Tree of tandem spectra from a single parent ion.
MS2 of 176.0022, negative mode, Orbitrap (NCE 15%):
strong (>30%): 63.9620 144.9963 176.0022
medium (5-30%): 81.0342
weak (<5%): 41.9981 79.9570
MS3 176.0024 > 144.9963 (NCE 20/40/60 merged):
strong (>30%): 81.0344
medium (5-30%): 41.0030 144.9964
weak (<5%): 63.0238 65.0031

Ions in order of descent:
C5H6NO4S- -(HNO)-> C5H5O3S-
Ion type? [M-H]-. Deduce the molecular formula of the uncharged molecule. C5H7NO4S. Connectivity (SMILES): ONS(=O)(=O)c1ccc(C)o1. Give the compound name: Cimlanod.
